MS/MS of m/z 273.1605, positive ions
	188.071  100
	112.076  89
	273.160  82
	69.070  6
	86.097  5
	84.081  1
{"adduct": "[M+H]+", "candidate_formulas": "C16H20N2O2 (+2.7 ppm), C15H25ClO2 (-4.0 ppm), C10H22F2N2O4 (-5.7 ppm); 14 CHNOPSFCl formulas within 10 ppm", "formula": "C16H20N2O2", "precursor_ion": "C16H21N2O2+", "smiles": "COc1ccc2[nH]c(C)c(C(=O)N3CCCCC3)c2c1", "instrument": "Bruker timsTOF Pro 2", "collision_energy": "20 eV", "ccs": "164.5"}
